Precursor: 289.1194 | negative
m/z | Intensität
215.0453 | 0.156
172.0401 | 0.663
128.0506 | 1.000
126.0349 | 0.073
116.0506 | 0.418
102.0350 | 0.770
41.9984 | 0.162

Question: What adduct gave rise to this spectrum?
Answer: [M-H]-
Question: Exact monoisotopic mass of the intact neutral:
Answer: 290.1267
Question: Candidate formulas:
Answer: C15H18N2O4 (+0.1 ppm), C7H20ClFN6O3 (-0.9 ppm), C12H22ClF3O2 (+2.2 ppm), C8H18N8O2S (-2.3 ppm); 15 CHNOPSFCl formulas within 5 ppm
Question: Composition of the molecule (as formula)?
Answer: C15H18N2O4
Question: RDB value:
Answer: 8
Question: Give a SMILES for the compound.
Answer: C(=O)(NC(Cc1ccc(C#N)cc1)C(=O)O)OC(C)(C)C
Question: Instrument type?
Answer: Orbitrap ID-X, MSn scans merged into one pseudo-MS2
Question: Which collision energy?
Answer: NCE 15/20/40/60 merged
